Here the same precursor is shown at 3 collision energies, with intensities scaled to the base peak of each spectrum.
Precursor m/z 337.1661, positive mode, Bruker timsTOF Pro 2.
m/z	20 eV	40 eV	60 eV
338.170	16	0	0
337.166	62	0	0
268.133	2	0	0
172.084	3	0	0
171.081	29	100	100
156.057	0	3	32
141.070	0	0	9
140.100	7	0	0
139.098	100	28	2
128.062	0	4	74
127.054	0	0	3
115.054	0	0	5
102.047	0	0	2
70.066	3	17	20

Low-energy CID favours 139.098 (C6H11N4+), whereas high-energy CID favours 171.081 (C12H11O+).
1. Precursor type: [M+H]+
2. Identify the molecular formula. C19H20N4O2
3. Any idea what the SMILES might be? c12cccc(CC(=O)N3CCC(n4cncn4)C3)c1cc(OC)cc2
